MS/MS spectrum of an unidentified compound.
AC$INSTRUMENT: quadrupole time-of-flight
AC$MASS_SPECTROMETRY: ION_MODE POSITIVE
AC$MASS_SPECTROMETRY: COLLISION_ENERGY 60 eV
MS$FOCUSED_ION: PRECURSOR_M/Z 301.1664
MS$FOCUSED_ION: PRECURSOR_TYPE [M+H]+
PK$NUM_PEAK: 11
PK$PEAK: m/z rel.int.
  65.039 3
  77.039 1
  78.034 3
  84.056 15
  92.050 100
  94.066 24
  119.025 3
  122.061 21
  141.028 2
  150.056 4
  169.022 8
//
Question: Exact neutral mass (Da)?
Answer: 300.1586
Question: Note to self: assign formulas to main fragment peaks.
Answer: 122.061 C7H8NO+, 94.066 C6H8N+, 92.050 C6H6N+
Question: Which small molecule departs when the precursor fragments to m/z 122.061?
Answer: C9H13N3O
Question: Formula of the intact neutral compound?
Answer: C16H20N4O2
Question: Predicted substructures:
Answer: amide; pyridine; pyrazole
Question: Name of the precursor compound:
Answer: N-(1-cyclopentyl-1H-pyrazol-5-yl)-2-(3-methyl-2-oxo-1,2-dihydropyridin-1-yl)acetamide
Question: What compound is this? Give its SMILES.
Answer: Cc1cccn(CC(=O)Nc2ccnn2C2CCCC2)c1=O
